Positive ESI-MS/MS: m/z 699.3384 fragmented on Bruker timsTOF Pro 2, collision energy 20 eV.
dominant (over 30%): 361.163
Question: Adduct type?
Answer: [2M+Na]+
Question: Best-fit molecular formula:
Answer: C19H22N4O2
